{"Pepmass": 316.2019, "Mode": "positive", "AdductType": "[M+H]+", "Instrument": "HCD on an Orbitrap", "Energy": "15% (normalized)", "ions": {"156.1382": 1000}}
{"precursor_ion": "C18H26N3O2+", "formula": "C18H25N3O2", "rdbe": "8", "groups": "tertiary amine, benzene ring", "smiles": "Cc1cccc(-c2nnc(C(C)N(C)CC3CCOCC3)o2)c1"}
